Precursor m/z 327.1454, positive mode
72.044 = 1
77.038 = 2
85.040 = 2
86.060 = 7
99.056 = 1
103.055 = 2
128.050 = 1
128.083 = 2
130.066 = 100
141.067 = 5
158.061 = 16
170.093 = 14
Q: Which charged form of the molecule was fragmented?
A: [M+H]+
Q: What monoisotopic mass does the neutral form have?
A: 326.1379
Q: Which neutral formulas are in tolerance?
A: C17H18N4O3 (+0.7 ppm), C13H22F3N2O2P (+3.1 ppm), C11H19N8O2P (+3.9 ppm); 47 CHNOPSFCl formulas within 10 ppm
Q: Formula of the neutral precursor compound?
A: C17H18N4O3
Q: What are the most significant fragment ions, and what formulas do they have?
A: 170.093 C7H12N3O2+; 158.061 C10H8NO+; 141.067 C6H9N2O2+; 130.066 C9H8N+; 86.060 C4H8NO+
Q: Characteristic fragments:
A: 130.066 = indolylmethyl (quinolinium)
Q: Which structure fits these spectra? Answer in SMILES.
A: Cc1nnc(C2CN(C(=O)Cc3c[nH]c4ccccc34)CCO2)o1
Q: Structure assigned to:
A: 2-(1H-indol-3-yl)-1-[2-(5-methyl-1,3,4-oxadiazol-2-yl)morpholin-4-yl]ethan-1-one
Q: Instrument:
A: Bruker timsTOF Pro 2
Q: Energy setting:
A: 40 eV
Q: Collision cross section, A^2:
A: 173.4
